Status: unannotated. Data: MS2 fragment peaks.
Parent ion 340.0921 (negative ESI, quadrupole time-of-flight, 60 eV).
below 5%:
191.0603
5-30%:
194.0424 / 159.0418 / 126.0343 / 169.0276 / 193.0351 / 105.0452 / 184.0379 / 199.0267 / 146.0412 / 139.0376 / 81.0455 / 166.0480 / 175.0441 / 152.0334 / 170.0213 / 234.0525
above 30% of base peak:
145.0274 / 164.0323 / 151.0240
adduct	[M-H]-
precursor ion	C15H13F3N3O3-
formula	C15H14F3N3O3
groups	carboxylic acid; amide; benzene ring; pyrazole; trifluoromethyl
smiles	Cn1nccc1C(=O)N(CC(=O)O)Cc1ccc(C(F)(F)F)cc1
